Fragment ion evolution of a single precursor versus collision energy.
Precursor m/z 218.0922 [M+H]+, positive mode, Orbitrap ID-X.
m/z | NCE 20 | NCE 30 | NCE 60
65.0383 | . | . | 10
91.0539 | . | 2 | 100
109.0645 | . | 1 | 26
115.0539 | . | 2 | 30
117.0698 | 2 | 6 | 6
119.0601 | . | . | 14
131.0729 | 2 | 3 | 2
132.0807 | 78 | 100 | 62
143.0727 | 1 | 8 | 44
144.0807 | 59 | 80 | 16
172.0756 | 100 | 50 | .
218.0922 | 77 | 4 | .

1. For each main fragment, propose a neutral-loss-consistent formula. 91.0539 C7H7+
2. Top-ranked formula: C11H11N3O2
3. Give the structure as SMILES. Cc1ccc(-n2nnc(C(=O)O)c2C)cc1
